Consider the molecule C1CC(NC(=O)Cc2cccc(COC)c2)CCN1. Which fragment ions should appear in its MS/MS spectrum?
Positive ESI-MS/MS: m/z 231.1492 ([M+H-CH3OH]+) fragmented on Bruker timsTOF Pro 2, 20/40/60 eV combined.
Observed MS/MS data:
82.0655 (999, C5H8N+), 231.1505 (707, C14H19N2O+), 131.0494 (603, C9H7O+), 148.0766 (595, C9H10NO+), 77.0383 (335, C6H5+), 103.0548 (221, C8H7+), 105.0698 (112, C8H9+), 80.0494 (71, C5H6N+), 91.0555 (68, C7H7+), 84.0815 (67, C5H10N+), 120.0821 (61, C8H10N+), 67.0417 (36, C4H5N+)
CCS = 151.7
